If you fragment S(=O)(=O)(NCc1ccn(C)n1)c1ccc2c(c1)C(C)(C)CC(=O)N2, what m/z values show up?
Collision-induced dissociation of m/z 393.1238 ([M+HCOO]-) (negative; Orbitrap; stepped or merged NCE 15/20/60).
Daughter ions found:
44.998:4 63.962:4 64.970:4 158.060:3 173.084:23 174.092:25 176.071:9 188.095:8 189.079:14 190.050:5 222.022:3 347.118:100
